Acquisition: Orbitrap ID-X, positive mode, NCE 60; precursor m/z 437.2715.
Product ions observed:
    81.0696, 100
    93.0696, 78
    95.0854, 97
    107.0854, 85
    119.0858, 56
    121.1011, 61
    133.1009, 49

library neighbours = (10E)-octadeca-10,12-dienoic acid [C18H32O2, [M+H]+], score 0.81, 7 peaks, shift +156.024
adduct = [M+H-2H2O]+
candidate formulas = C27H41N2O3P (-0.3 ppm), C25H44O6S (-1.1 ppm), C19H34F2N10O2 (+4.1 ppm); 54 CHNOPSFCl formulas within 5 ppm
formula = C25H44O6S
fragments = 107.0854 C8H11+; 95.0854 C7H11+; 81.0696 C6H9+
rdbe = 4
groups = alcohol, sulfate ester, steroid-type tetracycle
smiles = C(CC(C)C1CCC2C3C(O)C(CC)C4CC(O)CCC4(C)C3CCC12C)OS(=O)(=O)O
